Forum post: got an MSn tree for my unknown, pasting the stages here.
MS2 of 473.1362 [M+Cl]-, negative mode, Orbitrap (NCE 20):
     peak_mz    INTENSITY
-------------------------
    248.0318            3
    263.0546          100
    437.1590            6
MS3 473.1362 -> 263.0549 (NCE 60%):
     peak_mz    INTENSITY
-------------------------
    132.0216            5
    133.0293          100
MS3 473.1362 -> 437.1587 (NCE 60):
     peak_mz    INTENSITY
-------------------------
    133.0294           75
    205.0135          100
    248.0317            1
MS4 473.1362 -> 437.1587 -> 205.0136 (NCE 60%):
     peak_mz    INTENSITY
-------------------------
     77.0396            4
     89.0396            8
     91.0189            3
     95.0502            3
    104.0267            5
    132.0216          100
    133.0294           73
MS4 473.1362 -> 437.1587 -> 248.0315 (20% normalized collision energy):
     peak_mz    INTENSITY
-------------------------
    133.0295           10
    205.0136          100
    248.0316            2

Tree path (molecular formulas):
C25H26ClO7- -(C12H15ClO)-> C13H11O6-
C25H26ClO7- -(ClH)-> C25H25O7- -(C13H17O)-> C12H8O6-
Which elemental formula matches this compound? C25H26O7
What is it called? 2-O-methylbutyrolactone I
Compound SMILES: COC(=O)C1(Cc2ccc(O)c(CC=C(C)C)c2)OC(=O)C(OC)=C1c1ccc(O)cc1
Dominant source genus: Aspergillus
